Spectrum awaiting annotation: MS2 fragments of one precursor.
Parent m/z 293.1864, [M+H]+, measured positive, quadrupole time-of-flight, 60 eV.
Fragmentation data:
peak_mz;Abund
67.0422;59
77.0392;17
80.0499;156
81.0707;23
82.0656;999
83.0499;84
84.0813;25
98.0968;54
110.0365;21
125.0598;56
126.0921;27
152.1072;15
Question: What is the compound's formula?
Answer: C16H24N2O3
Question: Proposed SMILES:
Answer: O(C)c1cccc(OCCNC(=O)CC2CCNCC2)c1
